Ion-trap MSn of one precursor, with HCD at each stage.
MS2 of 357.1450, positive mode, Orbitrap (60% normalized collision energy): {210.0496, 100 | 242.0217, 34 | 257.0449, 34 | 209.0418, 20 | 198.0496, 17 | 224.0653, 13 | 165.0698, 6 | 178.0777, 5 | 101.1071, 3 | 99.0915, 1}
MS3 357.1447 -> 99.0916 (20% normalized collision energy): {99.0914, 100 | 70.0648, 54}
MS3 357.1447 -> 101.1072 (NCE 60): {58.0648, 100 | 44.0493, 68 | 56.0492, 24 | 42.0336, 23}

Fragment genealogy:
C20H25N2S2+ -(C15H14S2)-> C5H11N2+
C20H25N2S2+ -(C15H12S2)-> C5H13N2+
adduct	[M+H]+
formula	C20H24N2S2
smiles	c12ccc(SC)cc1C(N1CCN(C)CC1)Cc1ccccc1S2
